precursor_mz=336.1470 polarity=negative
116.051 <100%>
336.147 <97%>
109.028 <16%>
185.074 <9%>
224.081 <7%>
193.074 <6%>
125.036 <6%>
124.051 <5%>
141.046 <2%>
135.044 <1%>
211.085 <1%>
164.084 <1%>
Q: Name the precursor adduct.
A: [M-H]-
Q: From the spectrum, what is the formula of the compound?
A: C18H19N5O2
Q: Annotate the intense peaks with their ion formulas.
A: 193.074 C8H9N4O2-; 185.074 C11H9N2O-; 124.051 C5H6N3O-; 116.051 C8H6N-
Q: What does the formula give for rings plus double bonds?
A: 12
Q: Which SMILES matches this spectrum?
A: COc1cc(N2CCN(C(=O)c3cc4ccccc4[nH]3)CC2)ncn1
Q: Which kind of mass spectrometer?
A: Bruker timsTOF Pro 2
Q: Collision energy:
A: stepped 20/40/60 eV
Q: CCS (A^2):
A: 188.4
